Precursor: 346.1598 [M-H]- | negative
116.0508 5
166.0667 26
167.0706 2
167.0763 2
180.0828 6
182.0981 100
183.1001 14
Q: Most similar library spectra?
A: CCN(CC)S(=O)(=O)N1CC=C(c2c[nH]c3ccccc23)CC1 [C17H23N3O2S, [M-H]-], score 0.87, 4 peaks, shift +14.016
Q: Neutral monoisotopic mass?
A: 347.1667
Q: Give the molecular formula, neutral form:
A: C18H25N3O2S
Q: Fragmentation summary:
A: 182.0981 C13H12N-; 180.0828 C13H10N-; 166.0667 C12H8N-; 116.0508 C8H6N-
Q: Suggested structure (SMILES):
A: CCN(CC)S(=O)(=O)N1CC=C(c2c(C)[nH]c3ccccc23)CC1
Q: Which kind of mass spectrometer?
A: Bruker timsTOF Pro 2
Q: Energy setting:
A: 20/40/60 eV combined
Q: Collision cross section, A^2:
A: 184.9
